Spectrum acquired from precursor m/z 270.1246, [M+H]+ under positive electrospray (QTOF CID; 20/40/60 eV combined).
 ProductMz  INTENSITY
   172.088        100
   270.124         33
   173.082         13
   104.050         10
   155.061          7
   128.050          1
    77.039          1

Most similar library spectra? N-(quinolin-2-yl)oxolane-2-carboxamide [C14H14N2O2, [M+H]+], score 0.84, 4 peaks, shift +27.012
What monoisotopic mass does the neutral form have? 269.1164
Proposed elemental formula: C15H15N3O2
Precursor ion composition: C15H16N3O2+
Unsaturation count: 10
Which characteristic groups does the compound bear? amide; benzene ring; pyrimidine
Deduced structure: O=C(Nc1ccnc(-c2ccccc2)n1)C1CCOC1
